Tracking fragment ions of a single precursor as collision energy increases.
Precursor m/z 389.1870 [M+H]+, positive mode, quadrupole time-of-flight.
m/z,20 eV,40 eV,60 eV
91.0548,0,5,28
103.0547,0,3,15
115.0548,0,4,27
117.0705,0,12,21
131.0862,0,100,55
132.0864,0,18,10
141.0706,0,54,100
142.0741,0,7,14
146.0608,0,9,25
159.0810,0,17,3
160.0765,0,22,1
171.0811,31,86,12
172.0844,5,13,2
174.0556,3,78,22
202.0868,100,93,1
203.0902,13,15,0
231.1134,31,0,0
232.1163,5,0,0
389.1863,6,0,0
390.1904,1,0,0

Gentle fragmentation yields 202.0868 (C12H12NO2+) as the main ion, while stronger fragmentation makes 141.0706 (C11H9+) the main ion.
Proposed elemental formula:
C24H24N2O3
Top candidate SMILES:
COc1ccc2ccccc2c1CNC(=O)N1CCC2(C1)OCc1ccccc12
